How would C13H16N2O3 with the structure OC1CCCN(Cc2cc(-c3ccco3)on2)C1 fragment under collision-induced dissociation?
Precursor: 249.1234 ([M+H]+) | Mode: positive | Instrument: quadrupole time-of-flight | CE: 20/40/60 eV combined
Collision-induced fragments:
84.0809  7 [C5H10N+]; 86.0601  3 [C4H8NO+]; 95.0129  3; 96.0810  29 [C6H10N+]; 114.0916  100 [C6H12NO+]; 231.1133  26 [C13H15N2O2+]; 249.1240  46 [C13H17N2O3+]
